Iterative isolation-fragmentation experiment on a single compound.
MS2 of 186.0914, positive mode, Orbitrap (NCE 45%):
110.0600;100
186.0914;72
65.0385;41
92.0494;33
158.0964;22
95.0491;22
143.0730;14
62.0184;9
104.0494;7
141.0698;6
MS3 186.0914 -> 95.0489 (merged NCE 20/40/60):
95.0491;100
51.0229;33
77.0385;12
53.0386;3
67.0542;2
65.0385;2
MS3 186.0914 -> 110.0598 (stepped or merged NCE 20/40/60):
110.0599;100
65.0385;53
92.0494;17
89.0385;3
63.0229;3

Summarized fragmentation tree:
C12H12NO+ -(C6H4)-> C6H8NO+
Question: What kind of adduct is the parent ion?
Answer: [M+H]+
Question: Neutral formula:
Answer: C12H11NO
Question: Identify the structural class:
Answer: Hydropyridines
Question: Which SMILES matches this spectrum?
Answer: Cc1ccc(=O)n(-c2ccccc2)c1
Question: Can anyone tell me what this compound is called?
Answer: Pirfenidone
